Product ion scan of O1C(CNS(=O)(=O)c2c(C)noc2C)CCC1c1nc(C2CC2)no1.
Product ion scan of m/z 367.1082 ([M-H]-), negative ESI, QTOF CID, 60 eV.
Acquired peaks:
63.9614 3 O2S-
64.9691 2 HO2S-
65.9979 4 C3NO-
79.9817 3 H2NO2S-
81.0342 4 C5H5O-
91.9825 2 CH2NO2S-
95.0373 3
96.0456 11 C5H6NO-
125.0724 28 C6H9N2O-
126.0562 100
146.0735 2 C8H8N3-
208.1077 3 C10H14N3O2-
Collision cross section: 185.0
